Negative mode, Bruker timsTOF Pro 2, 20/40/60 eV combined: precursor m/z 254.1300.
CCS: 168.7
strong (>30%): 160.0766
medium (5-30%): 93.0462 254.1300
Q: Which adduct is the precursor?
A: [M-H]-
Q: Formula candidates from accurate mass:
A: C15H17N3O (+0.4 ppm), C10H17F4N3 (+5.6 ppm), C8H14FN9 (+6.5 ppm), C14H22ClNO (-6.7 ppm); 11 CHNOPSFCl formulas within 10 ppm
Q: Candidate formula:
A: C15H17N3O
Q: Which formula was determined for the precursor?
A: C15H16N3O-
Q: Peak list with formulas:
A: 160.0766 C10H10NO-, 93.0462 C5H5N2-
Q: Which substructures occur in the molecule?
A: amide, benzene ring, imidazole
Q: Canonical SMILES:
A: CC(NC(=O)c1ccc2c(c1)CCC2)c1ncc[nH]1
